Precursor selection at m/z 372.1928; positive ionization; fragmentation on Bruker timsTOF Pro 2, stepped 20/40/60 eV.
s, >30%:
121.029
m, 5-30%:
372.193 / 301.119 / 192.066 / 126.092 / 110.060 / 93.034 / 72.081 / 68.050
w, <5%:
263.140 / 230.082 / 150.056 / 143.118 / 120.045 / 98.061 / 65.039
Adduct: [M+H]+
Candidate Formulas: C17H32ClF2NOS (-1.6 ppm), C20H25N3O4 (+2.7 ppm), C14H27F2N3O6 (-3.4 ppm), C20H26ClN5 (-5.8 ppm); 58 CHNOPSFCl formulas within 10 ppm
Formula: C20H25N3O4
Fragments: 301.119 C16H17N2O4+, 192.066 C10H10NO3+, 126.092 C7H12NO+, 121.029 C7H5O2+, 72.081 C4H10N+
Groups: amide, benzene ring, pyrrolidine
Smiles: Cc1noc(C)c1COc1ccc(C(=O)NCCC(=O)N2CCCC2)cc1
Name: 4-[(3,5-dimethyl-1,2-oxazol-4-yl)methoxy]-N-[3-oxo-3-(pyrrolidin-1-yl)propyl]benzamide
